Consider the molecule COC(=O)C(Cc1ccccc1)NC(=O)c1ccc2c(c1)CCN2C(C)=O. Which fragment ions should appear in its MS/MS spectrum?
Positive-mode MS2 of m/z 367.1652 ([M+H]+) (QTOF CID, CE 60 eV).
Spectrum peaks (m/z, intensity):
91.055 6
117.058 7
118.066 48
146.061 100
188.071 2
Collision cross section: 188.5
